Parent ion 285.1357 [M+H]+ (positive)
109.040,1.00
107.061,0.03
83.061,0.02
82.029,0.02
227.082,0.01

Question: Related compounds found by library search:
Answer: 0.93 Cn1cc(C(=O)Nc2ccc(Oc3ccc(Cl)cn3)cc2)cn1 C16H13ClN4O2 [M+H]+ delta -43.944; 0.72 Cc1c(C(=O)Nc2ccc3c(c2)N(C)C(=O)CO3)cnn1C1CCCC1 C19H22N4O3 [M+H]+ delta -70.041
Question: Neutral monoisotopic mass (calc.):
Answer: 284.1273
Question: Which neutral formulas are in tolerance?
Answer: C12H25FO2S2 (+1.5 ppm), C15H16N4O2 (+3.9 ppm), C12H17F5N2 (-9.7 ppm); 27 CHNOPSFCl formulas within 10 ppm
Question: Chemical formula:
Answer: C15H16N4O2
Question: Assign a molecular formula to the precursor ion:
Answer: C15H17N4O2+
Question: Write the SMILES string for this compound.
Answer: Cn1cc(C(=O)Nc2ccc(NC(=O)C3CC3)cc2)cn1
Question: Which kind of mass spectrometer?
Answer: Bruker timsTOF Pro 2
Question: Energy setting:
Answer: 40 eV
Question: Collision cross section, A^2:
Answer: 173.1
